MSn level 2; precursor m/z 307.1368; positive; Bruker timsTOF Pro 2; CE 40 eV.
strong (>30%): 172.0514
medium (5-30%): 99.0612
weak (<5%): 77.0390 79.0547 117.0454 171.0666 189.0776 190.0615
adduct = [M+H]+
neutral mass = 306.1292
formula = C15H16F2N4O
fragments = 189.0776 C9H9N4O+; 172.0514 C9H6N3O+; 99.0612 C6H8F+; 79.0547 C6H7+; 77.0390 C6H5+
smiles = O=C(NC1CCC(F)(F)CC1)c1ncn(-c2ccccc2)n1
